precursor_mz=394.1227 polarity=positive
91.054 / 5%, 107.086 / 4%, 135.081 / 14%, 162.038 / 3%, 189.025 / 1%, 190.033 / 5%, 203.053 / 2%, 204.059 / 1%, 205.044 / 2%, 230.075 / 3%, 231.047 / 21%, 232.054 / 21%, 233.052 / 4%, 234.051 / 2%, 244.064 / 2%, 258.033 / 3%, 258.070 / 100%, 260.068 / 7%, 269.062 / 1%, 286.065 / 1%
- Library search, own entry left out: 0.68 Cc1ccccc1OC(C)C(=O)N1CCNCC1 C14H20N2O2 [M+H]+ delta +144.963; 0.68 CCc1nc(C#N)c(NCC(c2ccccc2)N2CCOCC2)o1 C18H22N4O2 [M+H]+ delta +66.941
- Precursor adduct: [M+H]+
- If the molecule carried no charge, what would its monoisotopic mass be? 393.1147
- Give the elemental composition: C21H19N3O3S
- For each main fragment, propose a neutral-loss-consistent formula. 258.070 C13H12N3OS+; 232.054 C11H10N3OS+; 135.081 C9H11O+
- Structure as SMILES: Cc1cccc(OC(C)C(=O)Nc2nc(-c3ccc4c(c3)CC(=O)N4)cs2)c1
- Instrument: Bruker timsTOF Pro 2
- Which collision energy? 40 eV
- Collision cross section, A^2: 206.0
